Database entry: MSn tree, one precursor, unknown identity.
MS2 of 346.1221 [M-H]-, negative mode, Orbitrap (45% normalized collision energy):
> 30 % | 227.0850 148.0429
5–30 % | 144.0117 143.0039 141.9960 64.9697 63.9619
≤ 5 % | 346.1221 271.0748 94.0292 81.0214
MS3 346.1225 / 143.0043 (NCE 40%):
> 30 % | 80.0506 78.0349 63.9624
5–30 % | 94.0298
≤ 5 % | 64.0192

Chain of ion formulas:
C17H20N3O3S-, minus C12H15N2O gives C5H5NO2S-
Proposed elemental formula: C17H21N3O3S. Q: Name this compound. 1-METHYL-N-PHENYL-4-(PIPERIDINE-1-SULFONYL)-1H-PYRROLE-2-CARBOXAMIDE. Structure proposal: Cn1cc(S(=O)(=O)N2CCCCC2)cc1C(=O)Nc1ccccc1.
